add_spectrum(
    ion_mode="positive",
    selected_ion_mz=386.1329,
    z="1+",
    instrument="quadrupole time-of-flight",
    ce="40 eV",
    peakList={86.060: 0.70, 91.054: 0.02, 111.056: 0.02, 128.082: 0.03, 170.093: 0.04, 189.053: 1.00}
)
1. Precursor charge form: [M+H]+
2. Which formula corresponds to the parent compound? C17H18F3N3O4
3. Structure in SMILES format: Cc1nc(C2COCCN2C(=O)Cc2cccc(OCC(F)(F)F)c2)no1
